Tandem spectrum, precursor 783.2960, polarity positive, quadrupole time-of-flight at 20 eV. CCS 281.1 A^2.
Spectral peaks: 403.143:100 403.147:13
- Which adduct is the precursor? [2M+Na]+
- State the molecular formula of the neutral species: C22H21FN2O3
- formula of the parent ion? C44H42F2N4NaO6+
